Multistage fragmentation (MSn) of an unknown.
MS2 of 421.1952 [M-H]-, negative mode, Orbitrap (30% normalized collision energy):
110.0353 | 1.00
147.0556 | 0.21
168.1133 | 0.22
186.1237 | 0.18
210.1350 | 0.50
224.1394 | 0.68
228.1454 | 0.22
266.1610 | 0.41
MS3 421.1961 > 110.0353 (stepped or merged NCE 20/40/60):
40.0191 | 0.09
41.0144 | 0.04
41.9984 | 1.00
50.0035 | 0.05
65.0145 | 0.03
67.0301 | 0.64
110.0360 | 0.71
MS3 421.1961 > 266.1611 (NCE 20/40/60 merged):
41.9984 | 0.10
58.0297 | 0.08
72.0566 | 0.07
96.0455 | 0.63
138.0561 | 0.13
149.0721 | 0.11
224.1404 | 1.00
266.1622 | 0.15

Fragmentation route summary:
C17H25N8O5- -(C13H21N5O4)-> C4H4N3O-
C17H25N8O5- -(C5H5N3O3)-> C12H20N5O2-
1. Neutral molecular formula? C17H26N8O5
2. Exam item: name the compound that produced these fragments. Blasticidin S
3. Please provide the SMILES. CN(CCC(N)CC(=O)NC1C=CC(n2ccc(N)nc2=O)OC1C(=O)O)C(=N)N
